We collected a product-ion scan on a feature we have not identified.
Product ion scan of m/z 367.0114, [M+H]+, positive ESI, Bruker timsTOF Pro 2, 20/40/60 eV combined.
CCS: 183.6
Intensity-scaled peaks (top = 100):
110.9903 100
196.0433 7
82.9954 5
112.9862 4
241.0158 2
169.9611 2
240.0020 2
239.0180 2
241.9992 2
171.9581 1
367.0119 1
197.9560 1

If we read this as [M+H]+, the neutral should be 367.0114 - 1.0073 = 366.0041 Da.
Elemental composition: C15H15BrN2O2S, +1.0 ppm, RDBE 9.
Peak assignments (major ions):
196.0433 C9H10NO2S+, loss of C6H6BrN
110.9903 C5H3OS+, loss of C10H13BrN2O
82.9954 C4H3S+, loss of C11H13BrN2O2
Proposed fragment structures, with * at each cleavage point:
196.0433 *C(=O)CCCNC(=O)c1ccsc1
110.9903 *C(=O)c1ccsc1
82.9954 *c1ccsc1
Final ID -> O=C(CCCNC(=O)c1ccsc1)Nc1ccc(Br)cc1 | C15H15BrN2O2S
